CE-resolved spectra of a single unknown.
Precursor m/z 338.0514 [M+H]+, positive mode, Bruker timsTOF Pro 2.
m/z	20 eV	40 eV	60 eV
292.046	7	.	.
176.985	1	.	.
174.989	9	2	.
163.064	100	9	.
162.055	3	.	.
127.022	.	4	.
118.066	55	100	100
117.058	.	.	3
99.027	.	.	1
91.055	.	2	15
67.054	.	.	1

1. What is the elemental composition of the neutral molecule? C15H15NO4S2
2. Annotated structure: Cc1cc(S(=O)(=O)N2c3ccccc3CC2C(=O)O)sc1C
